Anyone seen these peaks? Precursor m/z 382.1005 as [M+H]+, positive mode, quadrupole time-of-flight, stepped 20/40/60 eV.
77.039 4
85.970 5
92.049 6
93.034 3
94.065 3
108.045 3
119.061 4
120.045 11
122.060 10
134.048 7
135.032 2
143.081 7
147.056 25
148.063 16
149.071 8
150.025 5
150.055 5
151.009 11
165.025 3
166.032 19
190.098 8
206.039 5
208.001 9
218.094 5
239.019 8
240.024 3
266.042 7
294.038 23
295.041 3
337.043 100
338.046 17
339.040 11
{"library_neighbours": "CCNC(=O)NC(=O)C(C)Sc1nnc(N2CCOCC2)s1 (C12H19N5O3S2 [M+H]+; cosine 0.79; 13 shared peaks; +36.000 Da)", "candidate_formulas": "C15H19N5O3S2 (+0.8 ppm), C20H16ClF4N (+6.5 ppm), C13H19NO12 (+6.6 ppm), C13H18F2N3O6P (+8.1 ppm); 151 CHNOPSFCl formulas within 10 ppm", "formula": "C15H19N5O3S2", "neutral_losses": "C2H7N (dimethylamine or ethylamine) to 337.043", "rdbe": "9", "smiles": "CCNC(=O)NC(=O)C(C)Sc1nnc(Nc2ccccc2OC)s1"}
